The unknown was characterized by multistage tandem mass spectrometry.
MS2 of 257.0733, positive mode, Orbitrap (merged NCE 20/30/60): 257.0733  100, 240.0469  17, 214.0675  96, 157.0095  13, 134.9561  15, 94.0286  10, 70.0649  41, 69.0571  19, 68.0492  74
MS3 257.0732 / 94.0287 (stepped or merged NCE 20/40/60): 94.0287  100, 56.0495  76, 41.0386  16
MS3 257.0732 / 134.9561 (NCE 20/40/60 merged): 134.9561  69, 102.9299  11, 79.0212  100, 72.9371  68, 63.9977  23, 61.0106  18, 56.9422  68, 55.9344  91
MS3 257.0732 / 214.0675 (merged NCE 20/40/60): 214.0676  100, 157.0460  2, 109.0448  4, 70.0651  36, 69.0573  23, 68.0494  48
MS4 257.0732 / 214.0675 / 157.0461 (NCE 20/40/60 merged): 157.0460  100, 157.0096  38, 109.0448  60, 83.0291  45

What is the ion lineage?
C11H11F2N2O3+, minus C6H7F2NO2 gives C5H4NO+
C11H11F2N2O3+, minus CHNO gives C10H10F2NO2+, minus C2H3NO gives C8H7F2O+
Q: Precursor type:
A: [M+H]+
Q: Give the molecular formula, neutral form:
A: C11H10F2N2O3
Q: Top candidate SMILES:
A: NC(=O)N1CC2Oc3c(F)ccc(F)c3OC2C1
